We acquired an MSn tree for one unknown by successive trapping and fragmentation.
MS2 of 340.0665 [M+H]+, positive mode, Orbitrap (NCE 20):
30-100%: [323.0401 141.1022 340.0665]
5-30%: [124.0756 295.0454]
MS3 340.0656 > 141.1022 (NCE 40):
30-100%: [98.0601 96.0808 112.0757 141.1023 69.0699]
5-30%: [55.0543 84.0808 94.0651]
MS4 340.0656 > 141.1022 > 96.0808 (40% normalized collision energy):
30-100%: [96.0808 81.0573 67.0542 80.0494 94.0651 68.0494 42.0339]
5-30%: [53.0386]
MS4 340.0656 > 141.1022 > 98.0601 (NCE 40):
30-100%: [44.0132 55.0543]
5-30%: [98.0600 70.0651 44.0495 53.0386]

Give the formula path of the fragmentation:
C14H19BrN3O2+ -(C7H6BrNO)-> C7H13N2O+ -(CH3NO)-> C6H10N+
C14H19BrN3O2+ -(C7H6BrNO)-> C7H13N2O+ -(C2H5N)-> C5H8NO+
- Composition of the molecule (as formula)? C14H18BrN3O2
- Compound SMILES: NC(=O)C1CCN(CC(=O)Nc2ccc(Br)cc2)CC1
